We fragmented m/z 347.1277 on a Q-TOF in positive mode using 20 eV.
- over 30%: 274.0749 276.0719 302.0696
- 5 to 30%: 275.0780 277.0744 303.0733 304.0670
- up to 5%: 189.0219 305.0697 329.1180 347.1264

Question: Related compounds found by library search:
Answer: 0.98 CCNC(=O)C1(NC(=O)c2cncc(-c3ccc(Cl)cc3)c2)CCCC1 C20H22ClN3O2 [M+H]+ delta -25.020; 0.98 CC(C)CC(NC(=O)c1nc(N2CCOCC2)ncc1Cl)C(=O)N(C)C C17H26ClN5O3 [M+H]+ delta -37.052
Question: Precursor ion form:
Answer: [M+H]+
Question: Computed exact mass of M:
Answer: 346.1197
Question: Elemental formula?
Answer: C17H19ClN4O2
Question: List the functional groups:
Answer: amide, benzene ring, pyrimidine, aryl chloride
Question: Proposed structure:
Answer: CCNC(=O)CN(CC)C(=O)c1ccnc(-c2ccc(Cl)cc2)n1
